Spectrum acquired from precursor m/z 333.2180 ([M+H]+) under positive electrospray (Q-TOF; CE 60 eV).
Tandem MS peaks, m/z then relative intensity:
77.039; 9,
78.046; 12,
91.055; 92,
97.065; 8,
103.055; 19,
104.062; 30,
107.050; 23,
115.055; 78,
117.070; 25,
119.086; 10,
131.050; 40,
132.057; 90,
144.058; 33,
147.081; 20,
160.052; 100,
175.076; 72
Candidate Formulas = C19H28N2O3 (+2.2 ppm), C17H25FN6 (-5.3 ppm), C14H28F4N2O2 (+6.1 ppm); 19 CHNOPSFCl formulas within 10 ppm
Formula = C19H28N2O3
Fragments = 175.076 C11H11O2+; 160.052 C10H8O2+; 144.058 C10H8O+; 132.057 C9H8O+; 131.050 C9H7O+; 115.055 C9H7+; 104.062 C8H8+; 91.055 C7H7+
Rdbe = 7
Smiles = COc1cccc2cc(C(C)NCC3(N(C)C)CCOCC3)oc12
